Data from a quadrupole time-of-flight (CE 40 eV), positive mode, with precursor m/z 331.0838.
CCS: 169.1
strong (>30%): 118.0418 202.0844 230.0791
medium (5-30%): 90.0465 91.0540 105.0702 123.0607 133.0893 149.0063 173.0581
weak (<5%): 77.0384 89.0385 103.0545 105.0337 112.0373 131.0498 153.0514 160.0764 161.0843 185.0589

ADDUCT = [M+H]+
NEUTRAL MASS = 330.0762
CANDIDATE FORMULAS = C13H13F3N4OS (+0.9 ppm), C15H16F2O4S (+8.4 ppm), C15H12ClFN6 (-9.3 ppm); 83 CHNOPSFCl formulas within 10 ppm
FORMULA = C13H13F3N4OS
FRAGMENTS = 230.0791 C11H11F3NO+; 202.0844 C10H11F3N+; 131.0498 C9H7O+; 91.0540 C7H7+; 89.0385 C7H5+
SMILES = CN(CC(F)(F)F)C(=O)c1ccc(CSc2nnc[nH]2)cc1
